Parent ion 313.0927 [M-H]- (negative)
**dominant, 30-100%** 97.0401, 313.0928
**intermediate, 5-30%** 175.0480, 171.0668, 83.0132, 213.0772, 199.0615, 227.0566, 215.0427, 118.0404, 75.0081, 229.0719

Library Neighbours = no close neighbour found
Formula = C15H14N4O4
Groups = amide; pyridine
Smiles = n1nc2ccccn2c1CNC(=O)COc1coc(C)cc1=O
Instrument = Orbitrap ID-X
Collision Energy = NCE 20/30/60 merged
